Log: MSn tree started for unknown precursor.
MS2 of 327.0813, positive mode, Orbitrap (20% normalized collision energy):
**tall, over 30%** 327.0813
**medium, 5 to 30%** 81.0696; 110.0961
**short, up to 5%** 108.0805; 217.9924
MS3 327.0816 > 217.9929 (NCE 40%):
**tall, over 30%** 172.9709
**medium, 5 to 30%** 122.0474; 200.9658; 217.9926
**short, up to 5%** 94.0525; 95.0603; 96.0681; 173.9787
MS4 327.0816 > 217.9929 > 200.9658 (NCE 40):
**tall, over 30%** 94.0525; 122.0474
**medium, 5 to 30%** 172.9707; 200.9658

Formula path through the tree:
C13H20BrN4O+ -(C7H11N)-> C6H9BrN3O+ -(H3N)-> C6H6BrN2O+
What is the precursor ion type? [M+H]+
From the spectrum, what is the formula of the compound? C13H19BrN4O
Canonical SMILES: C(C(=O)NC12CCCC1NCC2)c1c(Br)cnn1C
